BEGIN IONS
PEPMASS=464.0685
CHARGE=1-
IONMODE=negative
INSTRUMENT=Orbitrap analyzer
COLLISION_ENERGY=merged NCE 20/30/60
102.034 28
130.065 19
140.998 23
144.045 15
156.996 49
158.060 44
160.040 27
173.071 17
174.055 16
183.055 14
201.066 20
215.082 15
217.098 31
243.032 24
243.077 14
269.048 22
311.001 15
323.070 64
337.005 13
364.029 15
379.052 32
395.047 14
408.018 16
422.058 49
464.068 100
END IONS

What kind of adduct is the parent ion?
[M-H]-
State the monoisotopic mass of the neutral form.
465.0761
Precursor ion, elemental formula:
C20H19ClN3O6S-
Peak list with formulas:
422.058 C18H17ClN3O5S-, 379.052 C17H16ClN2O4S-, 243.077 C13H11N2O3-, 217.098 C12H13N2O2-, 215.082 C12H11N2O2-, 183.055 C11H7N2O-, 173.071 C10H9N2O-, 102.034 C7H4N-
What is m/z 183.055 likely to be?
C11H7N2O-
Precursor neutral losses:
C2H2O (ketene) to 422.058
Assigned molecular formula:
C20H20ClN3O6S
Number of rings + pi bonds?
12
Notes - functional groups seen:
amide, methoxy, aniline nitrogen, sulfonamide, benzene ring, aryl chloride
Identify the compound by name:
N-(4-{3-[(5-CHLORO-2-METHOXYPHENYL)SULFAMOYL]-4-METHOXYPHENYL}-3-METHYL-1,2-OXAZOL-5-YL)ACETAMIDE
Suggested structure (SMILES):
S(=O)(=O)(Nc1cc(Cl)ccc1OC)c1cc(-c2c(C)noc2NC(C)=O)ccc1OC
